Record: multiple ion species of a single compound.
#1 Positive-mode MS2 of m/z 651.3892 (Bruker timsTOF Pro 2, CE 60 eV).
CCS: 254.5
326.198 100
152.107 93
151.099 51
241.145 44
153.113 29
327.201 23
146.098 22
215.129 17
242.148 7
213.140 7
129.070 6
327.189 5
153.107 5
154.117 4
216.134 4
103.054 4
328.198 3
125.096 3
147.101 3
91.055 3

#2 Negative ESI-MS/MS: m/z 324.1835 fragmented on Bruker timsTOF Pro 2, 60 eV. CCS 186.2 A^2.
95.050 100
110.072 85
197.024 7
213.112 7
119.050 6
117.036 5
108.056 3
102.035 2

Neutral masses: 325.1910 from 651.3892 as [2M+H]+; 325.1908 from 324.1835 as [M-H]-.
formula: C18H23N5O
fragments: from the [2M+H]+ precursor, 326.198 C18H24N5O+, 241.145 C14H17N4+, 215.129 C12H15N4+, 151.099 C7H11N4+, 146.098 C10H12N+
smiles: CCc1nnc2n1CCN(C(C(=O)NC1CC1)c1ccccc1)C2
